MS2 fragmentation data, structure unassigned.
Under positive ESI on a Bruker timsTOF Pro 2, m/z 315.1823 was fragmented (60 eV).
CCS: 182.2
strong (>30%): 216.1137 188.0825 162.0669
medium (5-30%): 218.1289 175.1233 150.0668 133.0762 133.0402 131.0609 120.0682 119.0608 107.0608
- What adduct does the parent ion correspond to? [M+H]+
- If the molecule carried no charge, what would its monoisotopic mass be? 314.1743
- What's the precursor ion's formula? C17H23N4O2+
- Write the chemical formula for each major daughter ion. 216.1137 C12H14N3O+; 188.0825 C10H10N3O+; 162.0669 C8H8N3O+
- Which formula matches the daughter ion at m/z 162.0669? C8H8N3O+
- what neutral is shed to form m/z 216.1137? C5H9NO
- What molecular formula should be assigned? C17H22N4O2
- Calculate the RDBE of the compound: 9
- What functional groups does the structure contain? aniline nitrogen, urea, pyridine, piperidine, furan
- SMILES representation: O=C(NCc1ccc(N2CCCCC2)nc1)NCc1ccco1
